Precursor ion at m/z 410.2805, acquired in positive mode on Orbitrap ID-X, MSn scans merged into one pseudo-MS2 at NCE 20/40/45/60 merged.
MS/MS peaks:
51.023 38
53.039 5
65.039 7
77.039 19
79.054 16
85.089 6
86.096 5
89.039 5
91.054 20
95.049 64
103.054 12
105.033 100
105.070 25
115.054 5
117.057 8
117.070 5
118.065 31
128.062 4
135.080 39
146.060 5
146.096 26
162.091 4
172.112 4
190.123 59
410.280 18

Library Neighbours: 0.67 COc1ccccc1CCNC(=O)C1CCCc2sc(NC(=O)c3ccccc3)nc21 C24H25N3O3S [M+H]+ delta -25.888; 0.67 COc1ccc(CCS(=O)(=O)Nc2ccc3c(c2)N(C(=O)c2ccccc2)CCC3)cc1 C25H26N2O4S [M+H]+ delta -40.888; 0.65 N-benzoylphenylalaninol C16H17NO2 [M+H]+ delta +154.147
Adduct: [M+H]+
Neutral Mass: 409.2729
Formula: C25H35N3O2
Fragments: 190.123 C12H16NO+, 135.080 C9H11O+, 105.033 C7H5O+, 95.049 C6H7O+, 51.023 C4H3+
Rdbe: 10
Groups: amide, methoxy, secondary amine, tertiary amine, benzene ring, pyrrolidine
Smiles: CCN(CC)Cc1ccc(C(=O)N(CCc2ccccc2OC)C2CCNC2)cc1
